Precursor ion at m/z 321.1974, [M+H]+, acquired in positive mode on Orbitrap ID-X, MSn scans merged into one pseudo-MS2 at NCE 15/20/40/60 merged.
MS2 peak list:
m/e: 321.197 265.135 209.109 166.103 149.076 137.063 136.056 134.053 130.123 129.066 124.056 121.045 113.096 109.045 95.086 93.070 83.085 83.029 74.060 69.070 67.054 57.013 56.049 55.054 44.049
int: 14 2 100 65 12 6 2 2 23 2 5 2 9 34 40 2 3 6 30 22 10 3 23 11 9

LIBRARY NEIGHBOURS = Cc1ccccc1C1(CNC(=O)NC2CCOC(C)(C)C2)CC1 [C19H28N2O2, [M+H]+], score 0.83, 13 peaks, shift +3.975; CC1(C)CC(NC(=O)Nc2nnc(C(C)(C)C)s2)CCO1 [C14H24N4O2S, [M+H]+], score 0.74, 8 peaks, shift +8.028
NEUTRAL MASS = 320.1900
CANDIDATE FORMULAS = C18H25FN2O2 (+0.4 ppm), C8H23F3N8O2 (+1.6 ppm), C21H24N2O (+3.9 ppm), C13H25F5N2O (+4.4 ppm); 10 CHNOPSFCl formulas within 5 ppm
FORMULA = C18H25FN2O2
DIAGNOSTIC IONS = 109.045 = fluorobenzyl
SMILES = CC1(C)CC(NC(=O)NCC2(c3ccc(F)cc3)CC2)CCO1
